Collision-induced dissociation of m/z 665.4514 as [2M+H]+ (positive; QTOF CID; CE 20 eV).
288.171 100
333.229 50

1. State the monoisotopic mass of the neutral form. 332.2212
2. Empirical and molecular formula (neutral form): C18H28N4O2
3. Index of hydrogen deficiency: 7
4. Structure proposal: Cc1c(C(=O)N2CCCC2C(=O)N(C)C)cnn1C1CCCCC1
